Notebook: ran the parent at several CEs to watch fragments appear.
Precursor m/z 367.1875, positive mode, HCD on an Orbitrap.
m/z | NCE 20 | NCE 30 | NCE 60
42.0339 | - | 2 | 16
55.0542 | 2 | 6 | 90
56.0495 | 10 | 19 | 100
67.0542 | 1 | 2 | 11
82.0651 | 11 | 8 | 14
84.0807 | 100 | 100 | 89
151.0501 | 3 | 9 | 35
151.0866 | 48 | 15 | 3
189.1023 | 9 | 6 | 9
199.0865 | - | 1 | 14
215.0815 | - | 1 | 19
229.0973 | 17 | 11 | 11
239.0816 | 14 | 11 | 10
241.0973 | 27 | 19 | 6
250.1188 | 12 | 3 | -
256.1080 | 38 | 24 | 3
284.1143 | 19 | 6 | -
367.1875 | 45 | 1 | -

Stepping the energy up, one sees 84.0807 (C5H10N+) lose its lead to 56.0495 (C3H6N+).
How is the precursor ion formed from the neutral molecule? [M+H]+
Major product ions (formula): 284.1143 C14H14N5O2+; 215.0815 C12H11N2O2+; 199.0865 C12H11N2O+; 84.0807 C5H10N+; 82.0651 C5H8N+; 67.0542 C5H7+; 56.0495 C3H6N+; 55.0542 C4H7+
Candidate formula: C19H22N6O2
Suggested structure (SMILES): Cc1nc(-c2cccc(NC(=O)c3cn(C4CCNCC4)nn3)c2)oc1C
